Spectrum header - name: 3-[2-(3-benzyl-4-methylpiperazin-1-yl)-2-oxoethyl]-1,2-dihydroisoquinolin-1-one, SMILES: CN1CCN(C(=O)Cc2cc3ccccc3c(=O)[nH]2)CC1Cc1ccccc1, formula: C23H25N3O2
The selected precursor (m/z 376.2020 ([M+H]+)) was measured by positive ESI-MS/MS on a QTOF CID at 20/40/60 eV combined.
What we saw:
m/z 376.2037 relInt 100 ion C23H26N3O2+
m/z 158.0606 relInt 63 ion C10H8NO+
m/z 191.1550 relInt 45 ion C12H19N2+
m/z 186.0556 relInt 28 ion C11H8NO2+
m/z 131.0500 relInt 20
m/z 243.1138 relInt 10 ion C14H15N2O2+
m/z 103.0549 relInt 7 ion C8H7+
m/z 117.0704 relInt 6 ion C9H9+
m/z 91.0548 relInt 4 ion C7H7+
Ion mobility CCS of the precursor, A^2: 188.7
